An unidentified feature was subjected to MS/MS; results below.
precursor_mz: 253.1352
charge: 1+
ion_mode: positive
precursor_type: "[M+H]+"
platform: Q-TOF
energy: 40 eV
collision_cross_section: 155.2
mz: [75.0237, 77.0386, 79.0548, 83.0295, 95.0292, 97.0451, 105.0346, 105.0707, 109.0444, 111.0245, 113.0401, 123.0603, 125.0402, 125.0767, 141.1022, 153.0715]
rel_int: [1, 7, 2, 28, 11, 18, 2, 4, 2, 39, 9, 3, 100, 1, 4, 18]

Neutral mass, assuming [M+H]+: 253.1352 - 1.0073 = 252.1279 Da.
The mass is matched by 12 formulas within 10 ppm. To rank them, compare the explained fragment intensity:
C13H17FN2O2 +2.1 ppm, 100%
C6H17FN8S -0.7 ppm, 90%
C6H14F2N8O +8.2 ppm, 77%
C16H16N2O +6.6 ppm, 74%
C8H18ClFN6 +5.4 ppm, 65%
Fragment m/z 123.0603 (C8H8F+) is derivable from C13H17FN2O2 only; C6H17FN8S lacks the atoms for it.
With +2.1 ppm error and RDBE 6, C13H17FN2O2 fits the fragments better than the alternatives.
Assign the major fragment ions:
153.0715 C9H10FO+, loss of C4H8N2O
125.0402 C7H6FO+, loss of C6H12N2O
113.0401 C6H6FO+, loss of C7H12N2O
111.0245 C6H4FO+, loss of C7H14N2O
97.0451 C6H6F+, loss of C7H12N2O2
95.0292 C6H4F+, loss of C7H14N2O2
83.0295 C5H4F+, loss of C8H14N2O2
Fragmentation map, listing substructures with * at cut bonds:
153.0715 *C(C)COc1ccccc1F
125.0402 *COc1ccccc1F
113.0401 *Oc1ccccc1F
111.0245 *Oc1ccccc1F
On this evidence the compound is 1-[1-(2-fluorophenoxy)propan-2-yl]-3-(prop-2-en-1-yl)urea (C13H17FN2O2), SMILES c1cccc(F)c1OCC(C)NC(=O)NCC=C.
